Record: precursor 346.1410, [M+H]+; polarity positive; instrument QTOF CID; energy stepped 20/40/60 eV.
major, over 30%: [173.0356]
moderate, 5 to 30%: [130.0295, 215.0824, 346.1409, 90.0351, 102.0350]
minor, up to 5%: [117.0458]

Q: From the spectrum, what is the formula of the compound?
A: C17H19N3O5
Q: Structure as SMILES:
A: CC(C)c1noc(-c2ccccc2C(=O)N2CCOC(C(=O)O)C2)n1
